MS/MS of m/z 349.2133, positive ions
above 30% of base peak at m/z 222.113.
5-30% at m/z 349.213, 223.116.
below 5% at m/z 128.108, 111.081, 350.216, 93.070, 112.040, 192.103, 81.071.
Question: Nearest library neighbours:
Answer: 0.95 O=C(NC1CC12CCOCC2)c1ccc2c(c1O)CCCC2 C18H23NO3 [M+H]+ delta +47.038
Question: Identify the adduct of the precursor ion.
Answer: [M+H]+
Question: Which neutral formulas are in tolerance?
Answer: C12H28N8O2S (+1.2 ppm), C19H28N2O4 (+3.2 ppm), C9H27ClF2N10 (-4.7 ppm); 30 CHNOPSFCl formulas within 10 ppm
Question: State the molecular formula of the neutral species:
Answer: C19H28N2O4
Question: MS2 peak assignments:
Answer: 222.113 C12H16NO3+, 128.108 C7H14NO+, 111.081 C7H11O+
Question: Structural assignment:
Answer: O=C(NC1CC12CCOCC2)C1CC1C(=O)NC1CC12CCOCC2
Question: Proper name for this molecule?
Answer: (1R,2S)-N1,N2-bis({6-oxaspiro[2.5]octan-1-yl})cyclopropane-1,2-dicarboxamide
Question: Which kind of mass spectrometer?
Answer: Bruker timsTOF Pro 2
Question: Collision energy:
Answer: 20 eV
Question: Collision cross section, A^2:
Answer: 193.2
